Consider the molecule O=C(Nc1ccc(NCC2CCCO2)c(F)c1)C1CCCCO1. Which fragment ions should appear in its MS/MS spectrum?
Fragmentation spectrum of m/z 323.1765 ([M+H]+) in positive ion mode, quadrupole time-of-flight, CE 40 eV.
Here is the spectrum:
85.065:999[C5H9O+] 251.120:632[C13H16FN2O2+] 277.172:592[C16H22FN2O+] 126.059:541[C6H7FN2+] 211.125:327[C11H16FN2O+] 139.067:290[C7H8FN2+] 305.166:256[C17H22FN2O2+] 193.114:243[C11H14FN2+]
